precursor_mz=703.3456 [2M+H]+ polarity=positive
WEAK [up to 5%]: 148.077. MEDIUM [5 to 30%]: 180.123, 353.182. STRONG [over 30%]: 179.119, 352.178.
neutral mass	351.1695
formula	C19H21N5O2
smiles	CNC(=O)c1ccc(CN(C)Cc2c(O)nnn2-c2ccccc2)cc1
instrument	Bruker timsTOF Pro 2
collision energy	20 eV
ccs	251.4
